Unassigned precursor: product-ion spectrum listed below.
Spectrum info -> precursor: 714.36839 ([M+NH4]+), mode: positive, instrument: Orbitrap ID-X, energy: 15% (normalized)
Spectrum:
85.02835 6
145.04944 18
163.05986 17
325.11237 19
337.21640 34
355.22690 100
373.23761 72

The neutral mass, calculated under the [M+NH4]+ assumption, is 714.36839 - 18.0338 = 696.3346 Da.
Only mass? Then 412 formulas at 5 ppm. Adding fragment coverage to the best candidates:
C40H48N4O5S 0.0 ppm, 100%
C32H44N10O8 +0.3 ppm, 100%
C41H54Cl2O5 -0.4 ppm, 100%
C35H52O14 -1.6 ppm, 100%
Result: C35H52O14 (-1.6 ppm, RDBE 10). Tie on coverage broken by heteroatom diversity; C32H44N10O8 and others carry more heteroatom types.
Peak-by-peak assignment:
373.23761 C23H33O4+, loss of C12H23NO10
355.22690 C23H31O3+, loss of C12H25NO11
337.21640 C23H29O2+, loss of C12H27NO12
325.11237 C12H21O10+, loss of C23H35NO4
163.05986 C6H11O5+, loss of C29H45NO9
145.04944 C6H9O4+, loss of C29H47NO10
85.02835 C4H5O2+, loss of C31H51NO12
Which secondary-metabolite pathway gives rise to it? Terpenoids > Steroids > Cardenolides
Isolated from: Xysmalobium undulatum
Annotated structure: Xysmalorin (C35H52O14), CC12CCC(OC3OC(CO)C(O)C(O)C3OC3OC(CO)C(O)C(O)C3O)CC1=CCC1C2CCC2(C)C(C3=CC(=O)OC3)CCC12O
